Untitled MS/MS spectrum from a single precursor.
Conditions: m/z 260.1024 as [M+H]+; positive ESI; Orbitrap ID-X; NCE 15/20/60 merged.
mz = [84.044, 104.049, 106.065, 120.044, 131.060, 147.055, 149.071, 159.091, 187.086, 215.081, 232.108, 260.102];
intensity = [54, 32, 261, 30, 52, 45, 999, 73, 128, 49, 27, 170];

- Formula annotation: C13H13N3O3
- Top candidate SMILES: Nc1cccc2c1CN(C1CCC(=O)NC1=O)C2=O
- Give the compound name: Lenalidomide
